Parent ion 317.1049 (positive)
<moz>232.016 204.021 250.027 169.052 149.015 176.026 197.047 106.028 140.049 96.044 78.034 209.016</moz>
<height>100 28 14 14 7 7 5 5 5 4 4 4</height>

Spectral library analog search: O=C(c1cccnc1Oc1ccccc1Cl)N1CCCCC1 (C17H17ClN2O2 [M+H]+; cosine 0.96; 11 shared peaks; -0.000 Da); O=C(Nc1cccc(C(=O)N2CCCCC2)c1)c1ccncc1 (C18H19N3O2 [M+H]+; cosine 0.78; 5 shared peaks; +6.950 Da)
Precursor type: [M+H]+
Mass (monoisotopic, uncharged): 316.0979
Which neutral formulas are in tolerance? C16H17N2O3P (-0.2 ppm), C7H15ClF2N8O2 (+0.5 ppm), C17H17ClN2O2 (-0.7 ppm), C9H21ClN4O4S (+1.3 ppm), C8H21N4O5PS (+1.9 ppm); 27 CHNOPSFCl formulas within 5 ppm
Give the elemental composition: C17H17ClN2O2
Parent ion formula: C17H18ClN2O2+
What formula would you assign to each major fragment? 232.016 C12H7ClNO2+, 204.021 C11H7ClNO+, 197.047 C9H10ClN2O+, 169.052 C8H10ClN2+, 106.028 C6H4NO+
Hydrogen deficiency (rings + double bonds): 10
Resolved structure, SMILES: Cc1ccc(NCN2C(=O)C3C4C=CC(C4)C3C2=O)cc1Cl
Which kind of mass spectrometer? Orbitrap ID-X
Collision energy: 60% (normalized)
